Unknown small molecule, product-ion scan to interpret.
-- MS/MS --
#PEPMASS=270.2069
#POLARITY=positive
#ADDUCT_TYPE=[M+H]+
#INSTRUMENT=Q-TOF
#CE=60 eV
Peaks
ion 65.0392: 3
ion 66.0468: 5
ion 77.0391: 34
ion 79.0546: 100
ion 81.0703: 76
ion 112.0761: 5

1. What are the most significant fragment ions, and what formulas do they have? 112.0761 C6H10NO+; 81.0703 C6H9+; 79.0546 C6H7+; 77.0391 C6H5+; 66.0468 C5H6+; 65.0392 C5H5+
2. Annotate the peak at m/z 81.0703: C6H9+
3. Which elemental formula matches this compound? C15H27NO3
4. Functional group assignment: amide, methoxy
5. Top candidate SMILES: COCCC1(C(=O)N(C)CC2CCCCO2)CCC1
